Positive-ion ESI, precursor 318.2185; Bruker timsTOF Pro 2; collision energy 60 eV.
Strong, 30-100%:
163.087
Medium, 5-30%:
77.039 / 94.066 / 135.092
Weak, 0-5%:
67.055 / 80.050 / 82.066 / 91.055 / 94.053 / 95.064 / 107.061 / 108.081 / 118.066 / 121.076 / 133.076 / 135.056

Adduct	[M+H]+
Formula	C18H27N3O2
Smiles	CCOC1CC(NC(=O)c2nc(C)n3c2CCCC3)C12CCC2
